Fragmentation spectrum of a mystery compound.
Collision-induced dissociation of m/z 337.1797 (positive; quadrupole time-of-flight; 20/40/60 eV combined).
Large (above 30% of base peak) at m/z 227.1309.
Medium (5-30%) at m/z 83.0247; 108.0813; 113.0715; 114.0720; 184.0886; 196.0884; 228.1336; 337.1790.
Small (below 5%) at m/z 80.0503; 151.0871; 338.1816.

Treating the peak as [M+H]+ leaves a neutral of 337.1797 - 1.0073 = 336.1724 Da.
Mass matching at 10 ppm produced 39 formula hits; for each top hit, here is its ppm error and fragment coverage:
C13H26FN4O3P -0.7 ppm, 97%
C12H22F2N6O3 +0.8 ppm, 88%
C15H21FN6O2 +4.2 ppm, 97%
C10H22ClFN10 +6.8 ppm, 90%
C10H24N8O3S +9.6 ppm, 93%
Tied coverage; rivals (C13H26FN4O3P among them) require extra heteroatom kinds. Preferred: C15H21FN6O2, +4.2 ppm, RDBE 8.
Which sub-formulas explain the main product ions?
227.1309 C10H16FN4O+, loss of C5H6N2O
196.0884 C9H11FN3O+, loss of C6H11N3O
184.0886 C8H11FN3O+, loss of C7H11N3O
151.0871 C8H11N2O+, loss of C7H11FN4O
114.0720 C6H9FN+, loss of C9H13N5O2
108.0813 C7H10N+, loss of C8H12FN5O2
Output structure CN(Cc1nc(C2CC2)no1)CC1CC(F)CN1c1nnc(C)o1, formula C15H21FN6O2.
